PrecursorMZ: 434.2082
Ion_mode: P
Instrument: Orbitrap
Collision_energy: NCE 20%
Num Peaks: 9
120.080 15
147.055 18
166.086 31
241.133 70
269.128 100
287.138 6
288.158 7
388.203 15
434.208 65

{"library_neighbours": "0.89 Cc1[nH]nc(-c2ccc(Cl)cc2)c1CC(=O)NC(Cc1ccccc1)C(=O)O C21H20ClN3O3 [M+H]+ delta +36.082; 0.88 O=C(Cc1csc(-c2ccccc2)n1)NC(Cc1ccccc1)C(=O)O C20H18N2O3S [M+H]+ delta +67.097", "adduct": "[M+H]+", "candidate_formulas": "C14H32FN5O7S (+0.6 ppm), C25H27N3O4 (+1.8 ppm), C15H28FN9O3S (-2.5 ppm), C22H31ClF3NO2 (+3.2 ppm); 62 CHNOPSFCl formulas within 5 ppm", "formula": "C25H27N3O4", "fragments": "269.128 C16H17N2O2+, 241.133 C15H17N2O+, 166.086 C9H12NO2+, 147.055 C8H7N2O+, 120.080 C8H10N+", "rdbe": "14", "smiles": "O=C(NC(Cc1ccccc1)C(=O)O)C1CCC(Cn2cnc3ccccc3c2=O)CC1"}
